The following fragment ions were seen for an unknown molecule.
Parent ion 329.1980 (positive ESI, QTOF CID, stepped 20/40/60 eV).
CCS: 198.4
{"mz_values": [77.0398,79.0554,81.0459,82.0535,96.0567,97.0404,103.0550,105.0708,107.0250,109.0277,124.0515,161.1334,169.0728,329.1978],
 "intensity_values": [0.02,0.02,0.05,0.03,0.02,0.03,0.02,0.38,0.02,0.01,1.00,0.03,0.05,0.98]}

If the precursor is [M+H]+, then M = 329.1980 - 1.0073 = 328.1907 Da.
At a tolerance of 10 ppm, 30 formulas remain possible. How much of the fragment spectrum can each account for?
C15H25FN4O3 -1.1 ppm, 100%
C18H24N4O2 +2.4 ppm, 100%
C13H25ClN8 +5.0 ppm, 98%
C11H21FN10O +7.1 ppm, 100%
C15H28N4O2S -7.8 ppm, 100%
Rather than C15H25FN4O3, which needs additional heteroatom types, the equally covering C18H24N4O2 is selected (+2.4 ppm, RDBE 9).
Interpretation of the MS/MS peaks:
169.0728 C6H9N4O2+, loss of C12H16
161.1334 C12H17+, loss of C6H8N4O2
124.0515 C5H6N3O+, loss of C13H19NO
105.0708 C8H9+, loss of C10H16N4O2
81.0459 C4H5N2+, loss of C14H20N2O2
Give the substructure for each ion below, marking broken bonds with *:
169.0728 *NC(=O)C(=O)Nc1cnn(C)c1
161.1334 *C(CC(C)C)c1ccccc1C
124.0515 *C(=O)Nc1cnn(C)c1
105.0708 *C(*)c1ccccc1C
All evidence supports C18H24N4O2 with the connectivity Cc1ccccc1C(CC(C)C)NC(=O)C(=O)Nc1cnn(C)c1.
